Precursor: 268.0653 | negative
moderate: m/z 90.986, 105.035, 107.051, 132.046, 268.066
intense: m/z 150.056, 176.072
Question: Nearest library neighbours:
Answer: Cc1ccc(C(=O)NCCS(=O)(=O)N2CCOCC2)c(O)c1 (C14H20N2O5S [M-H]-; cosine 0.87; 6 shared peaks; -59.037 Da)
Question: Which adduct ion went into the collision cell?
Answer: [M-H]-
Question: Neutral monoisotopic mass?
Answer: 269.0722
Question: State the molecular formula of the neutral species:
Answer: C12H15NO4S
Question: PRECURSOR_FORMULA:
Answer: C12H14NO4S-
Question: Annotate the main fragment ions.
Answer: 176.072 C10H10NO2-; 150.056 C8H8NO2-; 107.051 C7H7O-
Question: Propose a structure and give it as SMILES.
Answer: c1cc(C)cc(C(=O)N2CCS(=O)(=O)CC2)c1O
Question: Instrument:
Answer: Bruker timsTOF Pro 2
Question: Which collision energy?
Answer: 20/40/60 eV combined
Question: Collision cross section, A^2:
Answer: 158.0
